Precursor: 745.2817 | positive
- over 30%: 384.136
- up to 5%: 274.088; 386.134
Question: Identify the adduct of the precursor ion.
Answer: [2M+Na]+
Question: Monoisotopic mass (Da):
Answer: 361.1460
Question: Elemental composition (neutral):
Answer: C18H23N3O3S
Question: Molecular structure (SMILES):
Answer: Cc1ccc(S(=O)(=O)NC2(c3noc(C4CC4)n3)CCCC2)cc1C
Question: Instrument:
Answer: Bruker timsTOF Pro 2
Question: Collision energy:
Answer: 40 eV
Question: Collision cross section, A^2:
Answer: 276.3
